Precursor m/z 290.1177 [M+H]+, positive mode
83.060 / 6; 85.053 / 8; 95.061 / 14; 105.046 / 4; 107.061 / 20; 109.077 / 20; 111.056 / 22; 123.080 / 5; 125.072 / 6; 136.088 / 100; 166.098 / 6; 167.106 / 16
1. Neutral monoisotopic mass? 289.1096
2. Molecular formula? C11H19N3O4S
3. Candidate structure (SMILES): COCCS(=O)(=O)N1CCOC(c2cnn(C)c2)C1
4. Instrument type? Bruker timsTOF Pro 2
5. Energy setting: 40 eV
6. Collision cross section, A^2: 164.0
